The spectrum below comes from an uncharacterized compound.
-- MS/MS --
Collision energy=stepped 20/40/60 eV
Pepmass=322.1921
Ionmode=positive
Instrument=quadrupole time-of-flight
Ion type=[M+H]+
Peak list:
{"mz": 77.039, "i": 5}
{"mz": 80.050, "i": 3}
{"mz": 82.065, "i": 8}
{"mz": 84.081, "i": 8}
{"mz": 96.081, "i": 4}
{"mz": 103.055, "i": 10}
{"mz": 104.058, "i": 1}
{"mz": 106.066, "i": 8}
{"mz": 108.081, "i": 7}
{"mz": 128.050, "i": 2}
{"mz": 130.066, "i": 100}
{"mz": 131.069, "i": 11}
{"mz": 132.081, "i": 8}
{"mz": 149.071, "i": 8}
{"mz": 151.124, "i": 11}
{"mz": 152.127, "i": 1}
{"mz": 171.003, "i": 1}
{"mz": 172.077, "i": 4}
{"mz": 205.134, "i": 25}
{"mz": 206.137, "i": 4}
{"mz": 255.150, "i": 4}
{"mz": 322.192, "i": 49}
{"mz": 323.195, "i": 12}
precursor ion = C20H24N3O+
diagnostic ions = 84.081 = tetrahydropyridinium (piperidine type), 77.039 = phenyl
formula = C20H23N3O
rdbe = 11
smiles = O=C(CCn1ccc2ccccc21)N1CCC(n2cccc2)CC1
